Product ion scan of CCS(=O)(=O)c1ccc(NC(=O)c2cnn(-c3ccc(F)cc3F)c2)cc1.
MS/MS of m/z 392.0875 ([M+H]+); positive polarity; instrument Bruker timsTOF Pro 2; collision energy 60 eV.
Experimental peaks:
- 113.0200:9.1
- 125.0203:8.7
- 140.0311:43.3
- 143.0368:9.2
- 151.0357:8.5
- 152.0312:55.4
- 159.0360:6.9
- 164.0315:6.7
- 179.0420:17.0
- 180.0263:28.7
- 181.0238:5.1
- 207.0370:100.0
Ion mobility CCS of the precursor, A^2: 185.7
